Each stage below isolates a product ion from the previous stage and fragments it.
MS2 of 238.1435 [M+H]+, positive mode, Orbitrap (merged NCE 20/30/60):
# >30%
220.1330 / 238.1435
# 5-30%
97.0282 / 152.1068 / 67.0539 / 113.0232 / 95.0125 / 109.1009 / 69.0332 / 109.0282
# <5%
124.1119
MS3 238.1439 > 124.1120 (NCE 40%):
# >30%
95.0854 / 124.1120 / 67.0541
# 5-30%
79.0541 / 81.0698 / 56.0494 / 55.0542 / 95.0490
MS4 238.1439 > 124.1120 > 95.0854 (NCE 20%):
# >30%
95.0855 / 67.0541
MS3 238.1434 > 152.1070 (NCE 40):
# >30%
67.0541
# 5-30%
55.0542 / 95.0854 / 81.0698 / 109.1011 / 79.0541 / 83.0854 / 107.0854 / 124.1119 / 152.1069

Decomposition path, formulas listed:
C13H20NO3+ -(C5H6O3)-> C8H14N+ -(CH3N)-> C7H11+
C13H20NO3+ -(C4H6O2)-> C9H14NO+
Deduce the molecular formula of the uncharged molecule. C13H19NO3
Structural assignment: OC(=O)C1(C(=O)N2CC3CCCCC3C2)CC1
